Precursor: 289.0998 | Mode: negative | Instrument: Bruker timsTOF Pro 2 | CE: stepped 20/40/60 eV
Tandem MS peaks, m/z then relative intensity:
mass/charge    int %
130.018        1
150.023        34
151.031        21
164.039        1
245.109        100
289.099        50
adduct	[M-H]-
formula	C15H15FN2O3
name	(3aS,6aR)-2-(5-fluoro-1,3-benzoxazol-2-yl)-octahydrocyclopenta[c]pyrrole-3a-carboxylic acid
smiles	o1c(N2CC3CCCC3(C(=O)O)C2)nc2cc(F)ccc12
